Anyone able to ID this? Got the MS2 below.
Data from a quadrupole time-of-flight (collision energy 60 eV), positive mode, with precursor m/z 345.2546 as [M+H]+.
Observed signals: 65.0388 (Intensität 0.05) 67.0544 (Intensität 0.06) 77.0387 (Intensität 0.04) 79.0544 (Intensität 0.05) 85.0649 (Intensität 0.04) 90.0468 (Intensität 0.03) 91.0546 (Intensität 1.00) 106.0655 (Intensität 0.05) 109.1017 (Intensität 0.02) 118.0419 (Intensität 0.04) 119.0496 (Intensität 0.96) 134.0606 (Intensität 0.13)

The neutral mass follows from [M+H]+ as 345.2546 - 1.0073 = 344.2473 Da.
The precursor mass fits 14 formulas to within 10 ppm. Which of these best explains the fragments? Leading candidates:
C14H32N8S +0.8 ppm, 52%
C21H32N2O2 +2.7 ppm, 100%
C14H29FN8O +7.2 ppm, 56%
C16H30F2N6 -7.8 ppm, 52%
C19H31F3N2 +9.8 ppm, 52%
Consensus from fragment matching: C21H32N2O2 (+2.7 ppm error, RDBE 7).
Fragment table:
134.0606 C8H8NO+, loss of C13H25NO
119.0496 C8H7O+, loss of C13H26N2O
106.0655 C7H8N+, loss of C14H25NO2
91.0546 C7H7+, loss of C14H26N2O2; benzyl/tropylium
67.0544 C5H7+, loss of C16H26N2O2
Solution: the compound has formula C21H32N2O2 and SMILES CCC(C)NC(=O)c1cccc(CNC2CCOC3(CCCC3)C2)c1.
